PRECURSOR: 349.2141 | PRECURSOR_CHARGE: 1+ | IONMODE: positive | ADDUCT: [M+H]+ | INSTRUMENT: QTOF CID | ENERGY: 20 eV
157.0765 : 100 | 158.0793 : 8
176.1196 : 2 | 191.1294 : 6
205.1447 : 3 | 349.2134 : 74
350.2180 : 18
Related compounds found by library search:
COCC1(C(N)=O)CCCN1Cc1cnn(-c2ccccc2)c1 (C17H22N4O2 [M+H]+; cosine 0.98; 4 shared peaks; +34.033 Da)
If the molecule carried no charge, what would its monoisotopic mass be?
348.2062
Empirical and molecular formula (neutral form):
C20H24N6
Determine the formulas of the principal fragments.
191.1294 C10H15N4+, 157.0765 C10H9N2+
Present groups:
secondary amine; benzene ring; piperidine; pyrazole
Assigned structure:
Cc1ccc(N2CCCC(NCc3cnn(-c4ccccc4)c3)C2)nn1
